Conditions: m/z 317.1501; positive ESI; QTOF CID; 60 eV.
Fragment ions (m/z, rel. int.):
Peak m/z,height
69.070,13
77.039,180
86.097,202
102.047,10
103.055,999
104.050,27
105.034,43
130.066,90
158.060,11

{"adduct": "[M+H]+", "formula": "C17H20N2O4", "smiles": "C(=O)(Cc1coc(-c2ccccc2)n1)NC(C)(CCC)C(=O)O"}
